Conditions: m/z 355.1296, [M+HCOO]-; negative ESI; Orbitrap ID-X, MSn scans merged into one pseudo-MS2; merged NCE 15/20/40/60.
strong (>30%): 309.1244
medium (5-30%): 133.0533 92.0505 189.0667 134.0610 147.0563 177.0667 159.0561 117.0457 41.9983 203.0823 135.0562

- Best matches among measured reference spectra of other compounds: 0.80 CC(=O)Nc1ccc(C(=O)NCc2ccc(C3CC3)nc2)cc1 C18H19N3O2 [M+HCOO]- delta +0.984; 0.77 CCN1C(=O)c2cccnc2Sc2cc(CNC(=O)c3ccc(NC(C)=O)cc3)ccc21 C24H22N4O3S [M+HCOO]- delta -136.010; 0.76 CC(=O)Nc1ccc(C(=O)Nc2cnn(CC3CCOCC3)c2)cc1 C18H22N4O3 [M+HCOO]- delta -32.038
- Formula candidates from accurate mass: C18H18N2O3 (-1.1 ppm), C14H22F3O2P (+1.4 ppm), C12H24Cl2N4O (-4.3 ppm); 21 CHNOPSFCl formulas within 5 ppm
- State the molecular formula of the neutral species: C18H18N2O3
- Give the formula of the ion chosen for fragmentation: C19H19N2O5-
- Write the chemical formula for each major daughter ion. 309.1244 C18H17N2O3-, 133.0533 C8H7NO-, 92.0505 C6H6N-
- 2D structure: CC(=O)Nc1ccc(C(=O)NCC2COc3ccccc32)cc1
